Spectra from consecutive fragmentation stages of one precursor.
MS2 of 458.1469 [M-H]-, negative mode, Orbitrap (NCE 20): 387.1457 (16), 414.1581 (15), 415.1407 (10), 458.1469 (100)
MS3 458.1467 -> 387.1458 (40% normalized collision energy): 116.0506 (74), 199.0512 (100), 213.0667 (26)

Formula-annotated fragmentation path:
C24H20N5O5- -(C2HNO2)-> C22H19N4O3-
Question: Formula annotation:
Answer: C24H21N5O5
Question: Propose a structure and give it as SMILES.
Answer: CC1(c2cccc(CNC(=O)CN3C(=O)Cn4c(cc5ccccc54)C3=O)c2)NC(=O)NC1=O
